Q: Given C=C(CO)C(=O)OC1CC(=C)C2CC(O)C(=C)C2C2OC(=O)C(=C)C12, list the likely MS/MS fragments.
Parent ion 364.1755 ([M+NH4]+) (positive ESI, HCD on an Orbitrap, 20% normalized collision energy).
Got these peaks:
# MZ	Intensity	label
57.0698	0.21	C4H9+
131.0856	0.23	C10H11+
171.1174	0.29	C13H15+
181.1015	0.58	C14H13+
199.1122	0.50	C14H15O+
217.1227	0.40	C14H17O2+
227.1074	1.00	C15H15O2+
245.1178	0.18	C15H17O3+
346.1658	0.17
